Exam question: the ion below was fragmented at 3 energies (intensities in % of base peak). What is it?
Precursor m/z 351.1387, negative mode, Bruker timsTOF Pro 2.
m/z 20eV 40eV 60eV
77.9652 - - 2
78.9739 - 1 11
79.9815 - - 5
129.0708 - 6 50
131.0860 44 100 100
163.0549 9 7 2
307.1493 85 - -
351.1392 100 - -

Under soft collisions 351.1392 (C17H23N2O4S-) leads; under hard collisions 131.0860 (C10H11-) leads.
ADDUCT	[M-H]-
FRAGMENTS	307.1493 C16H23N2O2S-; 131.0860 C10H11-; 129.0708 C10H9-; 78.9739 HNO2S-
FORMULA	C17H24N2O4S
SMILES	Cc1cccc(C2CN(S(=O)(=O)N(C)CC3CC3)CC2C(=O)O)c1
